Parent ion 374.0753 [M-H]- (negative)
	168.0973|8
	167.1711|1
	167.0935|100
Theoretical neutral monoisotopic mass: 375.0824. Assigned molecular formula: C16H17N5O2S2. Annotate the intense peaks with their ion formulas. 167.0935 C7H11N4O-. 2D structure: O=C(Cc1csc(-c2cccs2)n1)N1CCC(c2nc(=O)[nH][nH]2)CC1. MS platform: Bruker timsTOF Pro 2. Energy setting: 40 eV. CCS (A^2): 188.5.
